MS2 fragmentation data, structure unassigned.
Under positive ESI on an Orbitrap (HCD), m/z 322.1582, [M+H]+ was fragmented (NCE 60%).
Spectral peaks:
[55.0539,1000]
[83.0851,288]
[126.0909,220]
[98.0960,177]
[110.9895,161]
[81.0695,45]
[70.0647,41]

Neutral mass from [M+H]+: 322.1582 - 1.0073 = 321.1509 Da.
Taking C16H23N3O2S from the 16 candidates at 5 ppm (-0.5 ppm error, RDBE 7).
Observed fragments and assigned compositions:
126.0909 C7H12NO+, loss of C9H12N2OS
110.9895 C5H3OS+, loss of C11H21N3O
98.0960 C6H12N+, loss of C10H12N2O2S
83.0851 C6H11+, loss of C10H13N3O2S
81.0695 C6H9+, loss of C10H15N3O2S
70.0647 C4H8N+, loss of C12H16N2O2S
55.0539 C4H7+, loss of C12H17N3O2S
Give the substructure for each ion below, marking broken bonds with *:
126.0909 *C(=O)N1CCCCCC1
110.9895 *C(=O)c1cccs1
98.0960 *N1CCCCCC1
83.0851 *CCCCCC*
The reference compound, O=C(c1cccs1)N1CCN(C(=O)N2CCCCCC2)CC1, has the formula C16H23N3O2S.
